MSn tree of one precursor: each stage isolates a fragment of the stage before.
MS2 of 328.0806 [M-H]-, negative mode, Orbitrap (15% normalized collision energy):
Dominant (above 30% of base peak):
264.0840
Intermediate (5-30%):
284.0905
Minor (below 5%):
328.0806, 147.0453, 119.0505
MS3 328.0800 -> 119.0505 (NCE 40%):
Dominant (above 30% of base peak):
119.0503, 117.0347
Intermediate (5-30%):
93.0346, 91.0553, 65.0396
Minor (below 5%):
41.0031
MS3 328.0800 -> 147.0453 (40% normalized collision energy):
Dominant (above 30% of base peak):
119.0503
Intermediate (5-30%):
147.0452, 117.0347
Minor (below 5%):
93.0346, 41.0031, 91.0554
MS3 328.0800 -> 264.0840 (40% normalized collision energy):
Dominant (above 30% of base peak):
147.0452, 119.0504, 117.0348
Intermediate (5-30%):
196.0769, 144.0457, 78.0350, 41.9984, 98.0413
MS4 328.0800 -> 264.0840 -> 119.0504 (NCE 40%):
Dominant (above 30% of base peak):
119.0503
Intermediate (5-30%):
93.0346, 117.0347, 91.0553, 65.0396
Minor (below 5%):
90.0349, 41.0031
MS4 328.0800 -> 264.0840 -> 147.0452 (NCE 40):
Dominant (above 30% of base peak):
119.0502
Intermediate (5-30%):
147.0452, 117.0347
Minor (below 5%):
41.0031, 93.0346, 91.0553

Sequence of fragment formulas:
C15H13F3NO4- -(C7H6F3NO3)-> C8H7O-
C15H13F3NO4- -(C6H6F3NO2)-> C9H7O2-
C15H13F3NO4- -(CHFO2)-> C14H12F2NO2- -(C6H5F2NO)-> C8H7O-
C15H13F3NO4- -(CHFO2)-> C14H12F2NO2- -(C5H5F2N)-> C9H7O2-
{"formula": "C15H14F3NO4", "smiles": "O=C(C1COc2ccccc21)N1CCC(C(=O)O)(C(F)(F)F)C1"}
